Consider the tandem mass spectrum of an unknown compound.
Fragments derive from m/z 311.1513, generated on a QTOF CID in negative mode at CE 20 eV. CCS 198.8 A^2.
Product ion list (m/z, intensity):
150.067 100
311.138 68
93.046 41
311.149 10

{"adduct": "[M-H]-", "formula": "C17H20N4O2", "smiles": "CNC(=O)C(Cc1c[nH]cn1)NC(=O)c1cccc(C2CC2)c1"}
